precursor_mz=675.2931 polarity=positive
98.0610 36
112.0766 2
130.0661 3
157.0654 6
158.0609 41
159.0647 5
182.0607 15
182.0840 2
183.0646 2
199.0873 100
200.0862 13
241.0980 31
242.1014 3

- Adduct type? [2M+H]+
- Formula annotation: C19H19N3O3
- For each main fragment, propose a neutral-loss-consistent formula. 241.0980 C14H13N2O2+, 199.0873 C12H11N2O+, 98.0610 C5H8NO+
- Assigned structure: O=C1CCCC(Cc2nc(COc3ccc4ccccc4c3)no2)N1
- Which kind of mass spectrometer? Bruker timsTOF Pro 2
- Collision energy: 60 eV
- CCS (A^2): 241.8
